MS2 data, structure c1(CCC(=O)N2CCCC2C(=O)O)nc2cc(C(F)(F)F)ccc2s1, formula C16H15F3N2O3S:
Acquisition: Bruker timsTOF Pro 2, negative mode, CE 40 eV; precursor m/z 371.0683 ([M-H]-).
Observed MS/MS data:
114.056:100[C5H8NO2-] 181.988:6[C8H2F2NS-] 191.002:12 201.994:63[C8H3F3NS-] 216.010:2 228.010:13[C10H5F3NS-] 327.077:4[C15H14F3N2OS-]
CCS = 185.8
